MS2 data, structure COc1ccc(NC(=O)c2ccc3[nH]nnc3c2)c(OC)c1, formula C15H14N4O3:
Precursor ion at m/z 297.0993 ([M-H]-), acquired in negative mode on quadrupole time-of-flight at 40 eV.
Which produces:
"Peak m/z","RelativeIntensity"
"89.0264","2"
"117.0333","100"
"122.0249","20"
"145.0280","12"
"267.0521","6"
"281.0685","3"
"282.0765","6"
CCS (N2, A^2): 177.0
